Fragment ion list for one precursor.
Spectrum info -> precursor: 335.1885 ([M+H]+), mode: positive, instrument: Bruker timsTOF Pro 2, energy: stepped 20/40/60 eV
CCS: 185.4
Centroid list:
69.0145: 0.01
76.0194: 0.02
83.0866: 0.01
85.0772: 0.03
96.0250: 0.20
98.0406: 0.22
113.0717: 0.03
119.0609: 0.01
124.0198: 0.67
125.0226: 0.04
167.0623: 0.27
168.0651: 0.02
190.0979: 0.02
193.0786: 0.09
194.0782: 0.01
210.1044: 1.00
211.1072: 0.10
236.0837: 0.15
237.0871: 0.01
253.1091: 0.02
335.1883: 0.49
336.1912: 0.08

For [M+H]+ the neutral molecule weighs 335.1885 - 1.0073 = 334.1812.
Mass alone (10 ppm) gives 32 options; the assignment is C17H23FN4O2, error +2.2 ppm, RDBE 8.
Proposed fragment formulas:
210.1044 C10H13FN3O+, loss of C7H11NO
167.0623 C8H8FN2O+, loss of C9H16N2O
124.0198 C6H3FNO+, loss of C11H21N3O
98.0406 C5H5FN+, loss of C12H19N3O2
96.0250 C5H3FN+, loss of C12H21N3O2
Compound: O=C(NC1CCCCC1)N1CCN(C(=O)c2ccncc2F)CC1; Formula: C17H23FN4O2
